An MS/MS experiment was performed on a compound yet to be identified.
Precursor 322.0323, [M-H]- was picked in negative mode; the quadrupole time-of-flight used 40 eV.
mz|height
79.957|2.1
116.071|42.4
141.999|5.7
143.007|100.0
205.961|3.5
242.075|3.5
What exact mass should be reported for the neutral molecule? 323.0394. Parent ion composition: C12H14ClFNO4S-. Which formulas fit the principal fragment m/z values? 205.961 C7H4ClFO2S-, 143.007 C7H5ClF-, 116.071 C5H10NO2-. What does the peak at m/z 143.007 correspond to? C7H5ClF-. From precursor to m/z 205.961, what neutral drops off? C5H10NO2. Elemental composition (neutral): C12H15ClFNO4S. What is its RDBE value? 5. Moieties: carboxylic acid; sulfonamide; benzene ring; aryl fluoride; aryl chloride. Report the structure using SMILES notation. C(CC)N(CC(=O)O)S(=O)(=O)Cc1cc(F)ccc1Cl. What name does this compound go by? 2-[N-propyl(2-chloro-5-fluorophenyl)methanesulfonamido]acetic acid.
